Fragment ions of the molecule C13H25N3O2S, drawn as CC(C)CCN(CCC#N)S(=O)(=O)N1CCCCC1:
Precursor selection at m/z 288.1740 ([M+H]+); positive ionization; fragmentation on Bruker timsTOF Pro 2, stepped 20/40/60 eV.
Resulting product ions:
abundant (over 30%):
84.0808 [C5H10N+] 100.1122 [C6H14N+] 148.0431 [C5H10NO2S+] 288.1746 [C13H26N3O2S+]
less abundant (5 to 30%):
108.0117 [C2H6NO2S+] 191.0857 [C7H15N2O2S+] 247.1479 [C11H23N2O2S+]
low abundance (up to 5%):
70.0651 [C4H8N+] 83.0606 [C4H7N2+] 139.1234 [C8H15N2+] 150.0389 218.0962 [C8H16N3O2S+]
